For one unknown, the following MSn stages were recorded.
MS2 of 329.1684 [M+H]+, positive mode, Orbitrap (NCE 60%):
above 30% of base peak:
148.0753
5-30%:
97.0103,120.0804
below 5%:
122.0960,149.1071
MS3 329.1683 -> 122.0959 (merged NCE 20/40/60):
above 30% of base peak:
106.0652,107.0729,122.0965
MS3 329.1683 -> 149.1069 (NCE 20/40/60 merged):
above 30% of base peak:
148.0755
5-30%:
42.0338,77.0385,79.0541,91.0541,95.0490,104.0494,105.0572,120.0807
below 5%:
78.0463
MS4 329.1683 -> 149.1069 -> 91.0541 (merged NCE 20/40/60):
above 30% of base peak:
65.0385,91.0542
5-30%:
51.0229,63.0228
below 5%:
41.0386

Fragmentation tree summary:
C19H25N2OS+ -(C11H13NOS)-> C8H12N+
C19H25N2OS+ -(C10H12OS)-> C9H13N2+ -(C2H6N2)-> C7H7+
formula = C19H24N2OS
smiles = CN(C)c1ccc(C(=O)NCC2(c3cccs3)CCCC2)cc1
